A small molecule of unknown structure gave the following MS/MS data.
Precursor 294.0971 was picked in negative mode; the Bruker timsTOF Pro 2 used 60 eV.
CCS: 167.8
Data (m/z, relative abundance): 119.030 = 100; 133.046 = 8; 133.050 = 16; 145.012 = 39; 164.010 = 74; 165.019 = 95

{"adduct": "[M-H]-", "formula": "C15H18FNO2S", "groups": "amide, alcohol, benzene ring, thiophene, aryl fluoride", "smiles": "C(CO)C(C)(C)NC(=O)c1sc2cccc(F)c2c1C"}
